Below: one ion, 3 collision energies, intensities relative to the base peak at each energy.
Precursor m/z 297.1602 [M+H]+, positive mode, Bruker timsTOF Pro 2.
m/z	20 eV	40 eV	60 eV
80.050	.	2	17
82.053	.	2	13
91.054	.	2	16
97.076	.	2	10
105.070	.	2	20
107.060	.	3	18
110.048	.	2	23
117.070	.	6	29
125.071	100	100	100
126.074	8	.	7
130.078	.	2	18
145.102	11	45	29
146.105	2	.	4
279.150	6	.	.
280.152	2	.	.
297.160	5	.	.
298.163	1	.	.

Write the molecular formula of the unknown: C18H20N2O2. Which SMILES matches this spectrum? Cn1cccc(NC(=O)Cc2ccc3c(c2)CCCC3)c1=O.
